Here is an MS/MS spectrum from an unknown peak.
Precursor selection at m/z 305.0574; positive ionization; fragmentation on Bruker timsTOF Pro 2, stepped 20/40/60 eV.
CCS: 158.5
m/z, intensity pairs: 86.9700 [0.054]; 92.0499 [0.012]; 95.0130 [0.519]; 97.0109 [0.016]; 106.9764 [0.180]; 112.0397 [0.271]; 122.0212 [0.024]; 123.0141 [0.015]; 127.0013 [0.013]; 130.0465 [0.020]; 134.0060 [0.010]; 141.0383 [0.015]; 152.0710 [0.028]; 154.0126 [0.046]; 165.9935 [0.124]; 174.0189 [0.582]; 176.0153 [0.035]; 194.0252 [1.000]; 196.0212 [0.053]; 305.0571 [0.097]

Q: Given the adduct [M+H]+, what is the neutral mass? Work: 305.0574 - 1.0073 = 304.0501 Da.
At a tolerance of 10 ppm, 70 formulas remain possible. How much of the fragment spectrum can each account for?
C8H13N6O3PS -2.0 ppm, 98%
C12H11F3N2O2S +2.6 ppm, 98%
C9H13ClN6O2S -2.6 ppm, 98%
C8H10FN6O4P +5.3 ppm, 97%
NOTE: C12H11F3N2O2S and C8H13N6O3PS tie on coverage -> reporting C12H11F3N2O2S (+2.6 ppm, RDBE 7)
Major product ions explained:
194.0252 C7H7F3NS+, loss of C5H5NO2
174.0189 C7H6F2NS+, loss of C5H6FNO2
165.9935 C5H3F3NS+, loss of C7H9NO2
112.0397 C5H6NO2+, loss of C7H6F3NS
95.0130 C5H3O2+, loss of C7H9F3N2S
Observed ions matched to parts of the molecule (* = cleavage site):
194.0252 *C(CC)c1nc(C(F)(F)F)cs1
165.9935 *C(*)c1nc(C(F)(F)F)cs1
112.0397 *NC(=O)c1ccco1
95.0130 *C(=O)c1ccco1
The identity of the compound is CCC(NC(=O)c1ccco1)c1nc(C(F)(F)F)cs1, formula C12H11F3N2O2S.
